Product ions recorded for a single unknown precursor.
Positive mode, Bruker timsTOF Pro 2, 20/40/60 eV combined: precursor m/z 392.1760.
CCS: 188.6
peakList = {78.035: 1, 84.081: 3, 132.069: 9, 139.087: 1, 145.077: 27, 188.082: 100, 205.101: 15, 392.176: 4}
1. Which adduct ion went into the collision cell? [M+H]+
2. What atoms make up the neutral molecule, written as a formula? C18H25N5O3S
3. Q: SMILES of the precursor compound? c1cccn2cc(CCNC(=O)N3CCCC(N4CCCS4(=O)=O)C3)nc12
